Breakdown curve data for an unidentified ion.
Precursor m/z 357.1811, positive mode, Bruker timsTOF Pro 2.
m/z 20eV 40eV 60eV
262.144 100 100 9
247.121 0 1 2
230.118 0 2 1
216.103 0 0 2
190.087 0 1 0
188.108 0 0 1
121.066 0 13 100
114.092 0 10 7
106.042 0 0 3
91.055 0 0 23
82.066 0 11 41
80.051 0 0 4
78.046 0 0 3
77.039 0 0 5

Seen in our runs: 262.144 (C15H20NO3+) tops the low-energy scan, 121.066 (C8H9O+) tops the high-energy scan.
Q: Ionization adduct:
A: [M+H]+
Q: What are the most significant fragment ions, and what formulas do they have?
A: 262.144 C15H20NO3+; 121.066 C8H9O+; 114.092 C6H12NO+; 91.055 C7H7+; 82.066 C5H8N+
Q: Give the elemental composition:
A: C20H24N2O4
Q: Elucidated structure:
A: COc1cccc(CC(=O)N2CC(OC)CC2COc2cccnc2)c1
